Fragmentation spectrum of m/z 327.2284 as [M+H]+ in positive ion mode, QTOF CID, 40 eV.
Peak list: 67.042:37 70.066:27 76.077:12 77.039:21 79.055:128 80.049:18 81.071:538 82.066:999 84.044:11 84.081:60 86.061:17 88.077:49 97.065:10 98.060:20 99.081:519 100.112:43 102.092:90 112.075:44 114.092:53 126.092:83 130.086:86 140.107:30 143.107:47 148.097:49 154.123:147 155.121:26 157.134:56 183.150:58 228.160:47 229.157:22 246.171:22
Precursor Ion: C17H31N2O4+
Formula: C17H30N2O4
Groups: amide, secondary amine, morpholine, pyrrolidine
Smiles: CC1CN(C(=O)C(C)OCC2CCCCO2)CC2(CCNC2)O1
